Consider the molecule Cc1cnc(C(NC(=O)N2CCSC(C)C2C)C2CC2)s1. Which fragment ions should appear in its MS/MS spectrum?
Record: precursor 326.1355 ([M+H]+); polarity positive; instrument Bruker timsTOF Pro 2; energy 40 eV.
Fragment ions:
# Strong (above 30% of base peak)
152.0535 [C8H10NS+]; 150.0380 [C8H8NS+]
# Medium (5-30%)
137.0300 [C7H7NS+]; 154.0504
# Weak (below 5%)
87.0264 [C4H7S+]; 115.0582 [C6H11S+]; 112.0220 [C5H6NS+]; 132.0845 [C6H14NS+]; 119.0731
CCS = 178.3
